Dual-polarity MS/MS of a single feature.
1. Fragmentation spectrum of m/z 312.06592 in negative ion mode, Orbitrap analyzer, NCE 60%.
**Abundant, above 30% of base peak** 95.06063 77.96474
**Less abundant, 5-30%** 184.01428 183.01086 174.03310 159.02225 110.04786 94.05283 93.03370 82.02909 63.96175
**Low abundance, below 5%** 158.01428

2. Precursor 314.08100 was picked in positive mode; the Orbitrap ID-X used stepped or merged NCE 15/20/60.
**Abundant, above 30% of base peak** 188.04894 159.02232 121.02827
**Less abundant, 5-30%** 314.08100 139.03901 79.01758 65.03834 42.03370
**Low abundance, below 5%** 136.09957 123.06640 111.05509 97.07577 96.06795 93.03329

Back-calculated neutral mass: 313.0732 from 312.06592 as [M-H]-, 313.0737 from 314.08100 as [M+H]+.
1. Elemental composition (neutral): C12H15N3O5S
2. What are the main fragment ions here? from the [M+H]+ precursor, 188.04894 C6H10N3O2S+, 159.02232 C5H7N2O2S+, 139.03901 C7H7O3+, 121.02827 C7H5O2+, 79.01758 C5H3O+
3. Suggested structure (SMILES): Cc1n[nH]c(C)c1S(=O)(=O)NCc1cc(C(=O)O)c(C)o1
